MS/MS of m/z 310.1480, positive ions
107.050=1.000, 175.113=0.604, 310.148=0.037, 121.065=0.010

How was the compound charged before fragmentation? [M+H]+. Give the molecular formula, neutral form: C16H23NO3S. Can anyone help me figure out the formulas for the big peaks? 175.113 C12H15O+, 107.050 C7H7O+. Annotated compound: 4-{[2-(cyclopentyloxy)phenyl]methyl}-1lambda6-thiomorpholine-1,1-dione. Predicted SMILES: O=S1(=O)CCN(Cc2ccccc2OC2CCCC2)CC1. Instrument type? Bruker timsTOF Pro 2. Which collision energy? 20 eV. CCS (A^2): 170.7.
